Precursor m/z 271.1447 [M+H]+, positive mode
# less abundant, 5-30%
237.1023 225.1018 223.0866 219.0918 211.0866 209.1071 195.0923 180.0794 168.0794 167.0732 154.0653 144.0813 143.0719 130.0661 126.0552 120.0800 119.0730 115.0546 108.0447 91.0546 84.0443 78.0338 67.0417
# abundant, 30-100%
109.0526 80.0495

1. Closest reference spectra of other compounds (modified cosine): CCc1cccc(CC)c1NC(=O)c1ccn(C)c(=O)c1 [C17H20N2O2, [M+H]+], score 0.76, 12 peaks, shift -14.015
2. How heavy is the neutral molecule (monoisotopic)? 270.1368
3. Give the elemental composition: C16H18N2O2
4. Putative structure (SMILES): Cc1cccc(CC)c1NC(=O)c1ccn(C)c(=O)c1
5. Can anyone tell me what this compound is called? N-(2-ethyl-6-methylphenyl)-1-methyl-2-oxo-1,2-dihydropyridine-4-carboxamide
6. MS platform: Bruker timsTOF Pro 2
7. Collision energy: 60 eV
8. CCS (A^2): 164.8
